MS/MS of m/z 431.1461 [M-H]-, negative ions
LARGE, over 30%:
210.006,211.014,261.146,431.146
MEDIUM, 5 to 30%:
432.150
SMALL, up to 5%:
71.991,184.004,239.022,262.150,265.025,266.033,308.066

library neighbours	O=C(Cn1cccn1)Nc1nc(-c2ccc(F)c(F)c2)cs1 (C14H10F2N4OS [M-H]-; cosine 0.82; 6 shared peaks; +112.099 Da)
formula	C20H22F2N6OS
fragments	211.014 C9H5F2N2S-; 210.006 C9H4F2N2S-
smiles	CC(C(=O)Nc1nc(-c2ccc(F)c(F)c2)cs1)N1CCN(c2nccn2C)CC1
instrument	Bruker timsTOF Pro 2
collision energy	40 eV
ccs	209.9
